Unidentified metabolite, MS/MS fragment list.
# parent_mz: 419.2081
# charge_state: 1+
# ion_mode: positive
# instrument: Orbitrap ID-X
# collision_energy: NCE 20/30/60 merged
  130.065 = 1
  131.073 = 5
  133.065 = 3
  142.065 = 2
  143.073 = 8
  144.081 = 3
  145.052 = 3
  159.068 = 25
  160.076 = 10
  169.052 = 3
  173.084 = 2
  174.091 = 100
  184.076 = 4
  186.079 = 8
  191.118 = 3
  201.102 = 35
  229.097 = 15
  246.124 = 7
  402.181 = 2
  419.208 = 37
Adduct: [M+H]+
Formula: C24H26N4O3
Smiles: COc1ccc(-c2n[nH]c(C)c2CC(=O)NCCc2c[nH]c3ccc(OC)cc23)cc1
